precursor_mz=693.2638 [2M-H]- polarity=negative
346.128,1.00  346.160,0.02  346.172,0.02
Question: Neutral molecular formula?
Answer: C17H16F3N5
Question: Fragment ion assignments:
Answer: 346.128 C17H15F3N5-
Question: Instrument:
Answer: Bruker timsTOF Pro 2
Question: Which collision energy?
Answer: 20 eV
Question: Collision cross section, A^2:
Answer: 275.5
